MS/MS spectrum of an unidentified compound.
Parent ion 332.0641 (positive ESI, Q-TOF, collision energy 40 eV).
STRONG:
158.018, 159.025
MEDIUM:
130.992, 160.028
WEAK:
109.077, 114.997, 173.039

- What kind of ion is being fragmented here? [M+H]+
- Determine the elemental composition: C13H15ClFN3O2S
- SMILES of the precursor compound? CC(C)n1cnc(S(=O)(=O)N(C)c2ccc(F)c(Cl)c2)c1
